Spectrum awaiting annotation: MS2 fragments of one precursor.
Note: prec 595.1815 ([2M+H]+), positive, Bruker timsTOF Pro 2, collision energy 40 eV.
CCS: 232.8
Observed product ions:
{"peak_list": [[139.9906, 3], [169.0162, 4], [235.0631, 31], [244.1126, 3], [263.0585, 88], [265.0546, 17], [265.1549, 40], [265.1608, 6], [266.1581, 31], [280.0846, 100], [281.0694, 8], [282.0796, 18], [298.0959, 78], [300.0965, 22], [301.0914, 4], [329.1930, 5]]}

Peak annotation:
298.0959 C13H17ClN3O3+, 281.0694 C13H14ClN2O3+, 280.0846 C13H15ClN3O2+, 263.0585 C13H12ClN2O2+, 235.0631 C12H12ClN2O+
Proposed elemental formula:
C13H16ClN3O3
Suggested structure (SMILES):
C(=O)(c1ccncc1Cl)N1CCCC(O)(CC(N)=O)C1
